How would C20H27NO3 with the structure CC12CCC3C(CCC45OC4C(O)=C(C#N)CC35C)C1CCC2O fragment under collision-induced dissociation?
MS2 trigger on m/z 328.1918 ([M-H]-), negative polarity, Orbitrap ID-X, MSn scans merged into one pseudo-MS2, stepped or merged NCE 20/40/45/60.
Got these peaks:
strong (>30%): 92.0137 [C5H2NO-] 328.1903 [C20H26NO3-]
medium (5-30%): 65.0030 [C4HO-] 123.0812 [C8H11O-] 177.1278 [C12H17O-] 233.1537 [C15H21O2-] 235.1693 [C15H23O2-] 280.1695 [C19H22NO-] 282.1851 [C19H24NO-]
weak (<5%): 294.1491 [C19H20NO2-] 310.1803 [C20H24NO2-]
